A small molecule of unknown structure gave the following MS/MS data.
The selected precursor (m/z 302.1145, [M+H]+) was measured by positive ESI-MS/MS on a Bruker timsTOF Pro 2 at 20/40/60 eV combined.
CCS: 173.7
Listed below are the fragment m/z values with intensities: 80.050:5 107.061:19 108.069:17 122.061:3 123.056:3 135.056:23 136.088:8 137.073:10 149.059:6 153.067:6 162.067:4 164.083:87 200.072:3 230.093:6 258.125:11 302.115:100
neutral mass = 301.1063
precursor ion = C15H16N3O4+
fragments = 258.125 C14H16N3O2+; 230.093 C12H12N3O2+; 164.083 C8H10N3O+; 137.073 C7H9N2O+; 136.088 C7H10N3+; 135.056 C7H7N2O+; 108.069 C6H8N2+; 107.061 C6H7N2+
neutral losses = CO2 (carbon dioxide) to 258.125
formula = C15H15N3O4
rdbe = 10
groups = carboxylic acid, amide, pyridine, furan
smiles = CNc1ccc(C(=O)N2CCc3occc3C2C(=O)O)cn1
name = 5-[6-(methylamino)pyridine-3-carbonyl]-4H,5H,6H,7H-furo[3,2-c]pyridine-4-carboxylic acid
